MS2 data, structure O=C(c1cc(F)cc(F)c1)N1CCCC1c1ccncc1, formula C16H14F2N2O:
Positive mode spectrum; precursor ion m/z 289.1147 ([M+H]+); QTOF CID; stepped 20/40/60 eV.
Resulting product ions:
289.1155  999, 141.0152  442, 80.0496  365, 113.0202  262, 94.0651  72, 261.0835  58, 93.0576  46, 148.0991  37, 147.0922  33, 79.0417  23
Collision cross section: 170.4
